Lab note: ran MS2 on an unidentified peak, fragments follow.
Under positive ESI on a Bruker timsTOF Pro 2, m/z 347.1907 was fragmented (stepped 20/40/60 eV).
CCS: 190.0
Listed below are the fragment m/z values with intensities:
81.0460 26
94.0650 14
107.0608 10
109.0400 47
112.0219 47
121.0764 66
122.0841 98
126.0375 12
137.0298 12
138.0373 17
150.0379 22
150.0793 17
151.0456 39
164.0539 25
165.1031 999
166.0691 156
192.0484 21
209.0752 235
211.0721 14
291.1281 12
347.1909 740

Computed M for [M+H]+: 347.1907 - 1.0073 = 346.1834
We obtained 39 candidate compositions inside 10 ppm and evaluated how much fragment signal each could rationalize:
C15H27FN4O2S -1.3 ppm, 97%
C18H26N4OS +2.0 ppm, 98%
C16H31N2O2PS -2.8 ppm, 97%
Equal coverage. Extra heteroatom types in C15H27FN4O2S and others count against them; C18H26N4OS stands (+2.0 ppm, RDBE 8).
Fragment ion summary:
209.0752 C10H13N2OS+, loss of C8H14N2
166.0691 C9H12NS+, loss of C9H15N3O
165.1031 C9H13N2O+, loss of C9H14N2S
122.0841 C7H10N2+, loss of C11H17N2OS
121.0764 C7H9N2+, loss of C11H18N2OS
It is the C18H26N4OS compound drawn as Cc1cnc(C2CCCN(C(=O)c3cc(C(C)(C)C)nn3C)C2)s1.
